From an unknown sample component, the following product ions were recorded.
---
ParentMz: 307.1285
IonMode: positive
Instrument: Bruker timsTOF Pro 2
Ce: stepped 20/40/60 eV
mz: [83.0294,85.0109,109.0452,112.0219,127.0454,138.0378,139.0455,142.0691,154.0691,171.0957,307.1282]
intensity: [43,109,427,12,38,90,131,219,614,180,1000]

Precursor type [M+H]+; M(neutral) = 307.1285 - 1.0073 = 306.1212 Da.
Formula: C16H19FN2OS, +3.3 ppm, RDBE 8 (one of 41 candidates at 10 ppm).
Assigned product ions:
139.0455 C7H9NS+, loss of C9H11FNO
127.0454 C6H9NS+, loss of C10H11FNO
109.0452 C7H6F+, loss of C9H14N2OS; fluorobenzyl
Putative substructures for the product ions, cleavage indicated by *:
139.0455 *Cc1csc(C(C)C)n1
127.0454 *c1csc(C(C)C)n1
109.0452 *Cc1ccc(F)cc1
What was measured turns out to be CC(C)c1nc(CCNC(=O)Cc2ccc(F)cc2)cs1, i.e. C16H19FN2OS.
